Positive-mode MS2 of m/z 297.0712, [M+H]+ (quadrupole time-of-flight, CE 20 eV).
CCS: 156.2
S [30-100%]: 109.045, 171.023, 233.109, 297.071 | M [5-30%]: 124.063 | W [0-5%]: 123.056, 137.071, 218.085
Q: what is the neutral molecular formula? C13H13FN2O3S
Fragment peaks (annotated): 171.023 C6H7N2O2S+; 124.063 C6H8N2O+; 109.045 C7H6F+
Neutral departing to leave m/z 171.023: C7H7FO
Do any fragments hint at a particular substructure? 109.045 = fluorobenzyl
Which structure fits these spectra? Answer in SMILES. N(c1ncccc1OC)S(=O)(=O)Cc1cccc(F)c1
Name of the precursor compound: 1-(3-fluorophenyl)-N-(3-methoxypyridin-2-yl)methanesulfonamide
